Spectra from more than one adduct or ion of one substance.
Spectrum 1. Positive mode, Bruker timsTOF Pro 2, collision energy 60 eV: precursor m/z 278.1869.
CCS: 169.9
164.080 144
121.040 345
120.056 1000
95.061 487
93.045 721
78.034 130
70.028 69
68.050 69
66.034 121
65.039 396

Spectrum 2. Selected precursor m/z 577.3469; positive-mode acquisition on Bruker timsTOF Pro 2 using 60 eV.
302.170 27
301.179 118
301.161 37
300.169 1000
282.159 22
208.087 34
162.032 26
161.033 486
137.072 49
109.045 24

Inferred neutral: 277.1796 from 278.1869 as [M+H]+, 277.1788 from 577.3469 as [2M+Na]+
{"formula": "C15H23N3O2", "fragments": "from the [M+H]+ precursor, 164.080 C8H10N3O+; 121.040 C6H5N2O+; 120.056 C6H6N3+; 95.061 C5H7N2+; 93.045 C5H5N2+", "smiles": "Cc1ccc(C(=O)N(CCO)CC2CCCCC2)nn1"}
